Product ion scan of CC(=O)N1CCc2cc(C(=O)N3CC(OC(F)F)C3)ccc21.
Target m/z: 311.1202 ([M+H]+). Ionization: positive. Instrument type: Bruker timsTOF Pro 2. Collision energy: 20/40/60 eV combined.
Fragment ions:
strong (>30%): 146.060 188.071 311.121
medium (5-30%): 117.058 118.066
weak (<5%): 91.055 150.037
Ion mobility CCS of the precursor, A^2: 171.4
